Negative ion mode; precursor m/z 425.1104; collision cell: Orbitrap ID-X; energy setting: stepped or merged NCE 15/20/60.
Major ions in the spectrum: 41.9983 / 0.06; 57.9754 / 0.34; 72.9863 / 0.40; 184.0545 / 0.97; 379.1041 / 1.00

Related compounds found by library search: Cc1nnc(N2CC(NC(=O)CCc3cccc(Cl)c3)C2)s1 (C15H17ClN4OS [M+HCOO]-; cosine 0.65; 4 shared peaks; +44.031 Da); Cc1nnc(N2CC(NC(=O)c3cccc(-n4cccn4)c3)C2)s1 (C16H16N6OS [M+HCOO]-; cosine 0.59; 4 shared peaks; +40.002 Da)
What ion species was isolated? [M+HCOO]-
exact_mass_neutral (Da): 380.1119
From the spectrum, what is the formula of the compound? C17H18F2N4O2S
Suggested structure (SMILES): O=C(Nc1nnc(C2CCOCC2)s1)NC1CC1c1c(F)cccc1F
